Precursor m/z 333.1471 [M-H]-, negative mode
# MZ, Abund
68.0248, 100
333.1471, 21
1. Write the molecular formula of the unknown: C18H18N6O
2. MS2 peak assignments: 68.0248 C2H2N3-
3. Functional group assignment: amide, benzene ring, pyrimidine
4. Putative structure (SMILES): Cc1ncc(C(=O)Nc2ccc(Cn3cncn3)cc2)c(C2CC2)n1
5. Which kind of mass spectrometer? Orbitrap ID-X, MSn scans merged into one pseudo-MS2
6. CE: NCE 20/30/40/60 merged
